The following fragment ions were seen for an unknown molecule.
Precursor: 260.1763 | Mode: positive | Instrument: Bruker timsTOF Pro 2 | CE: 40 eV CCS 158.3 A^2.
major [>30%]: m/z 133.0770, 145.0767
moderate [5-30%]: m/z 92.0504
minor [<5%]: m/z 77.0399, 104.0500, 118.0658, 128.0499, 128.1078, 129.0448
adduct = [M+H]+
precursor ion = C15H22N3O+
formula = C15H21N3O
groups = secondary amine, benzene ring, imidazole
smiles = Cn1c(CNCC2CCCOC2)nc2ccccc21
